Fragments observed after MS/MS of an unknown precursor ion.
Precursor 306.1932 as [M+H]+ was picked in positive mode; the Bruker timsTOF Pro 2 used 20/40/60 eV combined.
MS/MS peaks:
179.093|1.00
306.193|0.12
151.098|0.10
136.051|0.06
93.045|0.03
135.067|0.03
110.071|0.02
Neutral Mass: 305.1852
Precursor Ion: C15H24N5O2+
Fragments: 179.093 C8H11N4O+; 151.098 C7H11N4+; 136.051 C6H6N3O+; 135.067 C6H7N4+; 93.045 C5H5N2+
Formula: C15H23N5O2
Rdbe: 7
Groups: aniline nitrogen; urea; morpholine
Smiles: Cc1cc(NC(=O)N2CCOCC2C2CC2)c(N(C)C)nn1
